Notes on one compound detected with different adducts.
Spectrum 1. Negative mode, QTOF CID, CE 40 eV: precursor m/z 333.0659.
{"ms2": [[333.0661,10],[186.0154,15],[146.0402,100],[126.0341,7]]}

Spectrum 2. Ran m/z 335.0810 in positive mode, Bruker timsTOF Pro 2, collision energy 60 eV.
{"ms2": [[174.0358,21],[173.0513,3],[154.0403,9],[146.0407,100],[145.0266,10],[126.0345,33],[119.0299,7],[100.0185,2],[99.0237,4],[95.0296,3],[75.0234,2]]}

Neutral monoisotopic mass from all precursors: 334.0732 from 333.0659 as [M-H]-, 334.0737 from 335.0810 as [M+H]+.
Q: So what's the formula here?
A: C17H10F4N2O
Q: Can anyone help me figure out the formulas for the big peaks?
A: from the [M-H]- precursor, 146.0402 C9H5FN-, 126.0341 C9H4N-
Q: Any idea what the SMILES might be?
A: O=C(Nc1ccc(C(F)(F)F)cc1)c1cc(F)cc2cccnc12
